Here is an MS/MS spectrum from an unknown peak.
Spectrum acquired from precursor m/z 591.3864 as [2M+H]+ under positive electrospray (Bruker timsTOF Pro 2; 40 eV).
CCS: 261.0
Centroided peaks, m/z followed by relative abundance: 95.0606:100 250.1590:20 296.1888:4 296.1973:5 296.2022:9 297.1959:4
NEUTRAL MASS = 295.1896
FORMULA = C15H25N3O3
RDBE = 5
SMILES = CCOC1(C)CCN(C(=O)COCc2ccnn2C)CC1
